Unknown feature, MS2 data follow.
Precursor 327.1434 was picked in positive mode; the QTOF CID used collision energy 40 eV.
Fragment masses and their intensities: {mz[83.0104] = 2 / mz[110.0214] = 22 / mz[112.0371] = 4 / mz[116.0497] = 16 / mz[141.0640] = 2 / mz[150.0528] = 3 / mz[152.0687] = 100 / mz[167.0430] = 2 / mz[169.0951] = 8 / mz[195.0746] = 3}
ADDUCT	[M+H]+
NEUTRAL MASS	326.1354
FORMULA	C15H17F3N4O
SMILES	N#Cc1cccc(CNC(=O)NC2CCN(CC(F)(F)F)C2)c1
